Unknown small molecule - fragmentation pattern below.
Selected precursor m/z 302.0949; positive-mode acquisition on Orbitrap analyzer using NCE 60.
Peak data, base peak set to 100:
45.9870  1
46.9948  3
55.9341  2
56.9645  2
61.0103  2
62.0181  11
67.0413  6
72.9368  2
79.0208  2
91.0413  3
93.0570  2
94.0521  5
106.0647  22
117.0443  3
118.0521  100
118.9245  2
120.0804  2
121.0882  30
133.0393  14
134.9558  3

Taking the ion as [M+H]+, the neutral mass is 302.0949 - 1.0073 = 301.0876 Da.
Got 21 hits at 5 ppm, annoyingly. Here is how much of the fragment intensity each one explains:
C10H16ClN7S -0.1 ppm, 87%
C12H13F2N3O4 +0.7 ppm, 86%
C8H12FN9OS +2.2 ppm, 95%
C15H15N3O2S -2.9 ppm, 95%
Result: C15H15N3O2S (-2.9 ppm, RDBE 10). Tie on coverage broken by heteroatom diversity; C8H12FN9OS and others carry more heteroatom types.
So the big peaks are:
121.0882 C8H11N+, loss of C7H5N2O2S
118.0521 C7H6N2+, loss of C8H10NO2S
106.0647 C7H8N+, loss of C8H8N2O2S
Matched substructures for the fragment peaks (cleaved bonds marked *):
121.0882 *Nc1cccc(CC)c1
118.0521 *c1c[nH]c2ncccc12
106.0647 *Cc1cccc(N*)c1
Conclusion: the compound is CCc1cccc(NS(=O)(=O)c2c[nH]c3ncccc23)c1, formula C15H15N3O2S.
